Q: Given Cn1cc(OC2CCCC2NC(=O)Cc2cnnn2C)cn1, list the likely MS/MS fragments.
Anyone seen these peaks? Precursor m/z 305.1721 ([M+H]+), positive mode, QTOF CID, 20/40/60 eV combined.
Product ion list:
m/z (Th):
84.082,97.064,112.064,113.071,165.103,179.119,277.167,305.173
INTENSITY:
0.23,0.58,0.32,0.64,0.34,0.75,1.00,0.74
ann:
C5H10N+,C6H9O+,-,C5H9N2O+,C9H13N2O+,-,-,C14H21N6O2+
CCS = 166.4
